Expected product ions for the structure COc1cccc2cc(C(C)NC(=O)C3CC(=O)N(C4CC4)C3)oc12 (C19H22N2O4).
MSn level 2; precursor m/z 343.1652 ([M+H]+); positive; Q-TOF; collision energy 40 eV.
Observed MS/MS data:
high [>30%]: m/z 175.0760 [C11H11O2+]
mid [5-30%]: m/z 160.0524 [C10H8O2+], 147.0810 [C10H11O+], 91.0546 [C7H7+]
low [<5%]: m/z 144.0576 [C10H8O+], 132.0574 [C9H8O+], 117.0702 [C9H9+], 115.0546 [C9H7+]
Ion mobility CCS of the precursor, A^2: 174.0
